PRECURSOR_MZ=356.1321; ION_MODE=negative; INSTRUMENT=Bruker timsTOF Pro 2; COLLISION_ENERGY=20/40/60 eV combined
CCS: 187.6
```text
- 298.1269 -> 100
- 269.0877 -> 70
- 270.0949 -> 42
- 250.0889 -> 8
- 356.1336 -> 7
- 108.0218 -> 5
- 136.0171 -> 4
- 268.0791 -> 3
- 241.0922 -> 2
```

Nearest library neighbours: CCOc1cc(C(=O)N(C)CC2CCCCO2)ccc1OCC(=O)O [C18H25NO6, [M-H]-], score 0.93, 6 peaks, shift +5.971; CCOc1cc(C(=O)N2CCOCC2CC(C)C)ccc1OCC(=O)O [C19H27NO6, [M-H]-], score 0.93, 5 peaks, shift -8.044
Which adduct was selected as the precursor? [M-H]-
Q: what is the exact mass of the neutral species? 357.1388
Formula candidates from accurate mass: C17H21F2NO5 (+1.7 ppm), C13H29ClN3O2PS (-3.6 ppm), C11H22F2N5O4P (+4.6 ppm), C11H19F4N7S (+9.8 ppm), C15H23N3O5S (+9.9 ppm); 70 CHNOPSFCl formulas within 10 ppm
What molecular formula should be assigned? C17H21F2NO5
Elemental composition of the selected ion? C17H20F2NO5-
Major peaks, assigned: 298.1269 C15H18F2NO3-, 270.0949 C13H14F2NO3-, 269.0877 C13H13F2NO3-, 250.0889 C13H13FNO3-
Rings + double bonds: 7
Structure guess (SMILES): CCOc1cc(C(=O)N2CCCC(F)(F)CC2)ccc1OCC(=O)O
